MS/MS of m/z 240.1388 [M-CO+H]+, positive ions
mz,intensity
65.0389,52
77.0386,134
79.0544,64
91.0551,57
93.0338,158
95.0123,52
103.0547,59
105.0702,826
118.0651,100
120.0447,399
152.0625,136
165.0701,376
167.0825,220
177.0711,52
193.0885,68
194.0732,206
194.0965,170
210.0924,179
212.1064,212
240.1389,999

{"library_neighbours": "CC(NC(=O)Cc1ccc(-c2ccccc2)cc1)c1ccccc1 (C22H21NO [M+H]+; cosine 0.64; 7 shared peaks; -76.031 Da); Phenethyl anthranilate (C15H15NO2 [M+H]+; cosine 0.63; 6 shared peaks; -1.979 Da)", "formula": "C17H17NO2", "precursor_ion": "C16H18NO+", "fragments": "212.1064 C14H14NO+, 210.0924 C14H12NO+, 194.0732 C14H10O+, 120.0447 C7H6NO+, 105.0702 C8H9+", "diagnostic_ions": "77.0386 = phenyl", "smiles": "CCOc1ccccc1NC(=O)C1Cc2ccccc21", "instrument": "Bruker timsTOF Pro 2", "collision_energy": "20/40/60 eV combined", "ccs": "154.4"}
